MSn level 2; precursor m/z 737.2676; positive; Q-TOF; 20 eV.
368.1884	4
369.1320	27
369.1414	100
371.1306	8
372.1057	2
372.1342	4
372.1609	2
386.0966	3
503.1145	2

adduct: [2M+H]+
neutral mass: 368.1307
formula: C19H20N4O2S
